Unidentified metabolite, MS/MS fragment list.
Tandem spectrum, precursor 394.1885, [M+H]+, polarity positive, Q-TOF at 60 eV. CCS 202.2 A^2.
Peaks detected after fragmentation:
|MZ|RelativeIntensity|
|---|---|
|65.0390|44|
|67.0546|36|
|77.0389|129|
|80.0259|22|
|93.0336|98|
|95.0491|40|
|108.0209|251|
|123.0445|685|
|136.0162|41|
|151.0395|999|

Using [M+H]+, the arithmetic 394.1885 - 1.0073 gives 393.1812 Da for M.
Within 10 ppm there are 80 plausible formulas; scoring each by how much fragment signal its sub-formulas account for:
C18H24FN5O4 0.0 ppm, 100%
C19H28N3O4P -1.3 ppm, 100%
C20H28ClN3O3 -1.8 ppm, 100%
C21H23N5O3 +2.9 ppm, 100%
Fragment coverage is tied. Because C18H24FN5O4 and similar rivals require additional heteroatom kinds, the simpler C21H23N5O3 is chosen (+2.9 ppm; RDBE 13).
Main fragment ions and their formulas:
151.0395 C8H7O3+, loss of C13H17N5
123.0445 C7H7O2+, loss of C14H17N5O
108.0209 C4H2N3O+, loss of C17H22N2O2
95.0491 C6H7O+, loss of C15H17N5O2
93.0336 C6H5O+, loss of C15H19N5O2
77.0389 C6H5+, loss of C15H19N5O3; phenyl
67.0546 C5H7+, loss of C16H17N5O3
65.0390 C5H5+, loss of C16H19N5O3
Pieces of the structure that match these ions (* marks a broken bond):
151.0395 *Oc1cc(C(*)=O)ccc1OC
123.0445 *Oc1cc(*)ccc1OC
108.0209 *C(=O)Nc1ccnn1*
67.0546 *C1CCCC1
Confirmed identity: 3-(cyclopentyloxy)-4-methoxy-N-[1-(6-methylpyridazin-3-yl)-1H-pyrazol-5-yl]benzamide, C21H23N5O3, O=C(Nc1ccnn1-c1ccc(C)nn1)c1ccc(OC)c(OC2CCCC2)c1
